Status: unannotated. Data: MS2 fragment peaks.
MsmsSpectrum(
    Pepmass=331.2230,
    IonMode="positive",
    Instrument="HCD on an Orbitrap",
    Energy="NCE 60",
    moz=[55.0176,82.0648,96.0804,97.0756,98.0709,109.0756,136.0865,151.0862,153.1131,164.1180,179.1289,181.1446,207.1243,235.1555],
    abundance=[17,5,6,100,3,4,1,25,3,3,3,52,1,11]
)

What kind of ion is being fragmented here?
[M+H]+
Monoisotopic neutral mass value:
330.2168
What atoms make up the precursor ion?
C17H27N6O+
Fragmentation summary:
235.1555 C12H19N4O+, 181.1446 C9H17N4+, 151.0862 C8H11N2O+, 109.0756 C6H9N2+, 97.0756 C5H9N2+, 96.0804 C6H10N+, 82.0648 C5H8N+, 55.0176 C3H3O+
Propose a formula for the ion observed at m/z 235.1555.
C12H19N4O+
Loss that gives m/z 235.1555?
C5H8N2
Give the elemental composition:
C17H26N6O
Calculate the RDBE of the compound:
8
Which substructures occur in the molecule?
amide; piperidine; pyrazole
Structure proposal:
CCn1cnnc1C1CCN(C(=O)CCn2nc(C)cc2C)CC1
Chemical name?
3-(3,5-DIMETHYL-1H-PYRAZOL-1-YL)-1-[4-(4-ETHYL-4H-1,2,4-TRIAZOL-3-YL)PIPERIDIN-1-YL]PROPAN-1-ONE
